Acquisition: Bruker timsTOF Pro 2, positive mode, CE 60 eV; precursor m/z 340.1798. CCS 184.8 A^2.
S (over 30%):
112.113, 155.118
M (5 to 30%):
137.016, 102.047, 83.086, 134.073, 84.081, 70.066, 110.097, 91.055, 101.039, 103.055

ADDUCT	[M+H]+
FORMULA	C17H26ClN3O2
GROUPS	methoxy; secondary amine; urea; benzene ring; piperidine; aryl chloride
SMILES	C1CNCCC1(C)CNC(=O)NC(COC)c1ccc(Cl)cc1
